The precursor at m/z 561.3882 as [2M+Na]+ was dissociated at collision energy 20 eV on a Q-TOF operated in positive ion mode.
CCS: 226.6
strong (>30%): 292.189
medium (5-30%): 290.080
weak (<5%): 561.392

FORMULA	C15H27NO3
FRAGMENTS	292.189 C15H27NNaO3+
